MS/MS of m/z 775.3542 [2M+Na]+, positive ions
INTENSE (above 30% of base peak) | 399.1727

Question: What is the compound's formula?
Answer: C20H28N2O3S
Question: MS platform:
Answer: Bruker timsTOF Pro 2
Question: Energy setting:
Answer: 20 eV
Question: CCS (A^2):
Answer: 264.6
